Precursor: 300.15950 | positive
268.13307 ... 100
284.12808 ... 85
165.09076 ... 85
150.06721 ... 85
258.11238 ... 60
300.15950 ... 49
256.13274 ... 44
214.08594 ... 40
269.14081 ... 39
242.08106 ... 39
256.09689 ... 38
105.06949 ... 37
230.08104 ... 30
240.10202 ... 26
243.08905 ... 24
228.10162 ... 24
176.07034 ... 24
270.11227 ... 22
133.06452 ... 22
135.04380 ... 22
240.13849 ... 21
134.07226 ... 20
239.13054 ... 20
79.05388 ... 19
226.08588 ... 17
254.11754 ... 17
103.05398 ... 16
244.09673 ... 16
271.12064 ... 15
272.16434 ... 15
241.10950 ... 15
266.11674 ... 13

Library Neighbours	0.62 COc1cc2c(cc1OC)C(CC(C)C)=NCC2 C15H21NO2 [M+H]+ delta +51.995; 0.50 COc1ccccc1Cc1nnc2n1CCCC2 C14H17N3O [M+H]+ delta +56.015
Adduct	[M+H-H2O]+
Formula	C18H23NO4
Neutral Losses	CH4O (methanol) to 268.13307
Name	2-[2-(3,4-dimethoxyphenyl)ethyl]-3-hydroxy-2,3,4,5,6,7-hexahydro-1H-isoindol-1-one
Smiles	COc1ccc(CCN2C(=O)C3=C(CCCC3)C2O)cc1OC
Instrument	Orbitrap ID-X
Collision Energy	NCE 60%
